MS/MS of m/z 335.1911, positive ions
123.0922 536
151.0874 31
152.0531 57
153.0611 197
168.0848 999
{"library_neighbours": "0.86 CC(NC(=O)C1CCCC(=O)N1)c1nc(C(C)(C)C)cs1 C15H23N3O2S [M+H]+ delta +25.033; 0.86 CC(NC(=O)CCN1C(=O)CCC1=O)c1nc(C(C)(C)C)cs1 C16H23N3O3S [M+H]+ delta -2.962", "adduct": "[M+H]+", "formula": "C17H26N4OS", "fragments": "168.0848 C9H14NS+, 153.0611 C8H11NS+, 123.0922 C7H11N2+", "groups": "amide, pyrazole, thiazole", "smiles": "Cc1nn(C)c(C)c1CC(=O)NC(C)c1nc(C(C)(C)C)cs1", "instrument": "Bruker timsTOF Pro 2", "collision_energy": "40 eV"}
